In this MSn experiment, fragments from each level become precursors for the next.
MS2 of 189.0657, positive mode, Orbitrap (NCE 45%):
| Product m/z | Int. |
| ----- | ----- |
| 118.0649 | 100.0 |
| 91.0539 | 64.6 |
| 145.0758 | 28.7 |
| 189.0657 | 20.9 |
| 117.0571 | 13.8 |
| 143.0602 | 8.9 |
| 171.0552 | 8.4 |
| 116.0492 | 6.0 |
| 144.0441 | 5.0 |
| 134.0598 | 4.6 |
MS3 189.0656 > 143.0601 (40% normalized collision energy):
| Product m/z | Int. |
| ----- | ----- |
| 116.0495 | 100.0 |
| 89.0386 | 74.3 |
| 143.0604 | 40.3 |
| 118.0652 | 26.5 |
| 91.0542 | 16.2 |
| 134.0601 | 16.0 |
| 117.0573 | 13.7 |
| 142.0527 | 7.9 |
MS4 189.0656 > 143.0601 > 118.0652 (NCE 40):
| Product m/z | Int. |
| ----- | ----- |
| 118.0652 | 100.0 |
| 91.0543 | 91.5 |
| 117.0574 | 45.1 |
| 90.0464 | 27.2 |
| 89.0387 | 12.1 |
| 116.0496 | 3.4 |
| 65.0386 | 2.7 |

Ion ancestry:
C10H9N2O2+ -(CH2O2)-> C9H7N2+
Q: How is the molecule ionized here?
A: [M+H]+
Q: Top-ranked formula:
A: C10H8N2O2
Q: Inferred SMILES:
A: c1nc[nH]c1-c1ccc(C(=O)O)cc1
Q: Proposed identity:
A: 4-(1H-Imidazol-4-yl)benzoic Acid
